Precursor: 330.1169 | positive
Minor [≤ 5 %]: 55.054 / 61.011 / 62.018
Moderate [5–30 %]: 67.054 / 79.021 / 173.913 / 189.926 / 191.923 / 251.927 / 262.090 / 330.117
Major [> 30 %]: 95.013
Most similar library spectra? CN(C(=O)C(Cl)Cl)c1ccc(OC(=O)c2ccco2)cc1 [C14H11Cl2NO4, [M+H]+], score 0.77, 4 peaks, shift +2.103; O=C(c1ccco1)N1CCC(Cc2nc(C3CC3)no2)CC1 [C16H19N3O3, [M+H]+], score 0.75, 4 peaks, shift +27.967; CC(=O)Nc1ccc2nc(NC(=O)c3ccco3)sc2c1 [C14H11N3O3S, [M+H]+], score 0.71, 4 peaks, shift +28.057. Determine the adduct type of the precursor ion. [M+H-H2O]+. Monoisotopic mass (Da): 347.1191. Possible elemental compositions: C9H22ClN5O7 (-1.7 ppm), C10H23ClFN5O3S (+2.2 ppm), C18H21NO4S (+3.1 ppm), C10H26ClN5O2S2 (-4.2 ppm); 36 CHNOPSFCl formulas within 5 ppm. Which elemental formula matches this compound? C18H21NO4S. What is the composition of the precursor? C18H20NO3S+. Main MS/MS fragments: 262.090 C14H16NO2S+, 95.013 C5H3O2+, 67.054 C5H7+, 55.054 C4H7+. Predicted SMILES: CC(C)(C)C1CCc2c(sc(NC(=O)c3ccco3)c2C(=O)O)C1. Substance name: CaCCinh-A01. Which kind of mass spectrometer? Orbitrap ID-X. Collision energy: stepped or merged NCE 20/45/60.
